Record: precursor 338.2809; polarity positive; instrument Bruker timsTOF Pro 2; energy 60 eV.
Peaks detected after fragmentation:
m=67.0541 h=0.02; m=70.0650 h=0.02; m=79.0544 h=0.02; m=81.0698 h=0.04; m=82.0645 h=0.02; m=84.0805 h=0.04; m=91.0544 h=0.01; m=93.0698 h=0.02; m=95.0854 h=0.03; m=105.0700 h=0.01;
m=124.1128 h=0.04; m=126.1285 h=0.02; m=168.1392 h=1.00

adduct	[M+H]+
formula	C19H35N3O2
fragments	168.1392 C10H18NO+; 124.1128 C8H14N+; 84.0805 C5H10N+
groups	amide; tertiary amine; piperidine
smiles	CC(C)N1CCC(NC(=O)CN2CCC3(CCOCC3)CC2)CC1
